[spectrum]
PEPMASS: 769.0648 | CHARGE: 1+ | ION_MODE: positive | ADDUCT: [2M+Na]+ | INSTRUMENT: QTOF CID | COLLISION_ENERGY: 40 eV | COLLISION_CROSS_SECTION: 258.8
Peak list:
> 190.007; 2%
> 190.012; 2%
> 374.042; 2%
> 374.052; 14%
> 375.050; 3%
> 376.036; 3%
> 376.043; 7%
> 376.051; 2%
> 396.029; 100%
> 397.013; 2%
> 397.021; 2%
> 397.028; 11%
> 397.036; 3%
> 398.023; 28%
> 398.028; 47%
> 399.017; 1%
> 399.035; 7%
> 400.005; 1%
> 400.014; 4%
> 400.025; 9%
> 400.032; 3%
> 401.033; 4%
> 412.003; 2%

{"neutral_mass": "373.0385", "formula": "C18H13Cl2N3O2", "groups": "amide, benzene ring, pyridine, aryl chloride", "smiles": "CNC(=O)c1cc(NC(=O)c2cc(Cl)cc3cccnc23)ccc1Cl", "name": "6-chloro-N-[4-chloro-3-(methylcarbamoyl)phenyl]quinoline-8-carboxamide"}
